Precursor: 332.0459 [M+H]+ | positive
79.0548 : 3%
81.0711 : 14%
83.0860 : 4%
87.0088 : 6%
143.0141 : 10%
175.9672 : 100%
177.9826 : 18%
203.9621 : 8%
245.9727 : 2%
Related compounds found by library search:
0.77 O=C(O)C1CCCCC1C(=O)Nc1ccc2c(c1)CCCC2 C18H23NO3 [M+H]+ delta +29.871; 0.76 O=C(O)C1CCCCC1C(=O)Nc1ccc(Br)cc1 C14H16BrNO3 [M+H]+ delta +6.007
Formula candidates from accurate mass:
C15H11Cl2N5 (-1.6 ppm), C8H12F2N3O7P (+1.6 ppm), C14H15Cl2NO4 (+2.4 ppm); 89 CHNOPSFCl formulas within 10 ppm
So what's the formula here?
C14H15Cl2NO4
What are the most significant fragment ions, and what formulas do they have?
177.9826 C6H6Cl2NO+, 175.9672 C6H4Cl2NO+, 81.0711 C6H9+
What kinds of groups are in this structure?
carboxylic acid; amide; phenol; benzene ring; aryl chloride
Inferred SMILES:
O=C(O)C(C(=O)Nc1cc(Cl)c(O)c(Cl)c1)C1CCCC1
What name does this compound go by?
2-cyclopentyl-2-[(3,5-dichloro-4-hydroxyphenyl)carbamoyl]acetic acid
MS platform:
Bruker timsTOF Pro 2
CE:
40 eV
Collision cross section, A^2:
246.2
